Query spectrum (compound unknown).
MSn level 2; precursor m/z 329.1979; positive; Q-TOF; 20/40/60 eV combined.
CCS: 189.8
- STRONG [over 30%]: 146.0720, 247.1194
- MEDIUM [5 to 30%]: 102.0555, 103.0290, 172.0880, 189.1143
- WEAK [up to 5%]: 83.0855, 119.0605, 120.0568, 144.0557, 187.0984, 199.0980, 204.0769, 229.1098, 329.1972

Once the [M+H]+ adduct is accounted for, M = 329.1979 - 1.0073 = 328.1906 Da.
Against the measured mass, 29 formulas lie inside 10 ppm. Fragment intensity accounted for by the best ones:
C18H24N4O2 +2.1 ppm, 100%
C16H29N2O3P -2.9 ppm, 97%
C17H29ClN2O2 -3.5 ppm, 95%
C11H21FN10O +6.8 ppm, 97%
Tied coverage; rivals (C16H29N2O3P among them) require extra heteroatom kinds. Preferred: C18H24N4O2, +2.1 ppm, RDBE 9.
MS2 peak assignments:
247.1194 C12H15N4O2+, loss of C6H10
189.1143 C10H13N4+, loss of C8H12O2
172.0880 C10H10N3+, loss of C8H15NO2
146.0720 C8H8N3+, loss of C10H17NO2
119.0605 C7H7N2+, loss of C11H18N2O2
103.0290 C6H3N2+, loss of C12H22N2O2
102.0555 C4H8NO2+, loss of C14H17N3
83.0855 C6H11+, loss of C12H14N4O2
Structure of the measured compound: 6-{4-[2-(cyclohexyloxy)acetyl]piperazin-1-yl}pyridine-3-carbonitrile, C18H24N4O2, N#Cc1ccc(N2CCN(C(=O)COC3CCCCC3)CC2)nc1.
